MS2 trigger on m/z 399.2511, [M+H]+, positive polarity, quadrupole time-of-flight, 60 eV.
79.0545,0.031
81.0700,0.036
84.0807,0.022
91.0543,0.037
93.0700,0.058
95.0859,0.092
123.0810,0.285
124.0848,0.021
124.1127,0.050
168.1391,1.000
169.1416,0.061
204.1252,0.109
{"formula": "C21H30N6O2", "smiles": "Cc1cc(C)nc(-n2nc(C)cc2NC(=O)CN2CCCC3(CCOCC3)C2)n1"}
